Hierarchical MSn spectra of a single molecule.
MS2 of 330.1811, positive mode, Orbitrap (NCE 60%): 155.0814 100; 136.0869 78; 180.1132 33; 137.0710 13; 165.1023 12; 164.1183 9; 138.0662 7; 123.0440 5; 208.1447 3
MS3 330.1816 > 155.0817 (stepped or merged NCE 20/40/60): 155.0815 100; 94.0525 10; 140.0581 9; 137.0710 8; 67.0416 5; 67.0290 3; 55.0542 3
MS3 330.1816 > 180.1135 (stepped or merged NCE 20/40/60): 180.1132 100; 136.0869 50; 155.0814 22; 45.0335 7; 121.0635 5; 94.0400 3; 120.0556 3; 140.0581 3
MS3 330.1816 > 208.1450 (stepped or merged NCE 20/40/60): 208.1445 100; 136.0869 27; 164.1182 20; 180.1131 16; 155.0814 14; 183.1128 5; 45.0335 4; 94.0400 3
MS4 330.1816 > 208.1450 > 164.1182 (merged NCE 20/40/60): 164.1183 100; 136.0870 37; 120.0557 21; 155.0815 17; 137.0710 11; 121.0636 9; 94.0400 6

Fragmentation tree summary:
C18H24N3O3+ -(C9H10O2)-> C9H14N3O+
C18H24N3O3+ -(C7H6O2)-> C11H18N3O+ -(C2H4O)-> C9H14N3+
Name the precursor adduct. [M+H]+
What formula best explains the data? C18H23N3O3
SMILES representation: c1cc(O)cc2c1CN(C(=O)c1cc(C(C)C)nn1CC)CCO2
